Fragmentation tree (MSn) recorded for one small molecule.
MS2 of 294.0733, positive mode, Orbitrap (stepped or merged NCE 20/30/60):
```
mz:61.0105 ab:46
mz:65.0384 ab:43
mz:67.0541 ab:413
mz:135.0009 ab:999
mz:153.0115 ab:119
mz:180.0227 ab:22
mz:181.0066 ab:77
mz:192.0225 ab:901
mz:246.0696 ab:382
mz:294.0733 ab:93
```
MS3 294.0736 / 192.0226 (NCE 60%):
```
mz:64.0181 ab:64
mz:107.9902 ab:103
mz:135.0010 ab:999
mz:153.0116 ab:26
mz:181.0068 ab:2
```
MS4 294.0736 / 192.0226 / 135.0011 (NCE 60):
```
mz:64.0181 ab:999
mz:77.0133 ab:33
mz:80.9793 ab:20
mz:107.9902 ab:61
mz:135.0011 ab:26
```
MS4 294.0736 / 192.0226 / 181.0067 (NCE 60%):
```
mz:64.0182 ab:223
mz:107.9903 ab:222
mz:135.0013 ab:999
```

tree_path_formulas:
C13H16N3OS2+, minus C5H10S gives C8H6N3OS+, minus C2H3NO gives C6H3N2S+
ADDUCT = [M+H]+
FORMULA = C13H15N3OS2
SMILES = CSCC1CCCN1C(=O)c1ncnc2sccc12
